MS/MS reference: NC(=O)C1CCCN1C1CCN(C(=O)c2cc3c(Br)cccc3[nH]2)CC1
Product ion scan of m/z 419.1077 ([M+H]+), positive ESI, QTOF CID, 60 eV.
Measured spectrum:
strong (>30%): 221.9555 [C9H5BrNO+] 193.9607 [C8H5BrN+] 207.9763
medium (5-30%): 166.9496 110.0967 [C7H12N+]
weak (<5%): 84.0810 [C5H10N+] 129.0579
